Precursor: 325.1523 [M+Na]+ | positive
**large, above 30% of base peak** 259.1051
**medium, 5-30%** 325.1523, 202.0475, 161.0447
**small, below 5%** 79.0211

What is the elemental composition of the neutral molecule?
C17H22N2O3
Functional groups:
amide; methoxy; pyridine
Assigned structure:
COc1cn(CC(=O)NCC2CC3C=CC2C3)c(C)cc1=O
Instrument:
Orbitrap ID-X
Collision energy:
NCE 30%
